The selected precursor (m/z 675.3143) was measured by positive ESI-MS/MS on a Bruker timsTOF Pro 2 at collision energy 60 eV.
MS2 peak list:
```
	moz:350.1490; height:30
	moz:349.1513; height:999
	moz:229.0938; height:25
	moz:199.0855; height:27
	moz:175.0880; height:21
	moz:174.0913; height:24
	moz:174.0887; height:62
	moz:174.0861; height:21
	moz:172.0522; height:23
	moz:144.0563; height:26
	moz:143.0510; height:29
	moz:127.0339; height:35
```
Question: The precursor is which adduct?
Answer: [2M+Na]+
Question: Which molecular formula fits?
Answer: C19H22N2O3
Question: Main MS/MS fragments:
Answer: 174.0887 C9H13NNaO+
Question: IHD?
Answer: 10
Question: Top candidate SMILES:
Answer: Cc1ccc2c(c1)C(NC(=O)N(C)C(C)c1cccc(O)c1)CO2
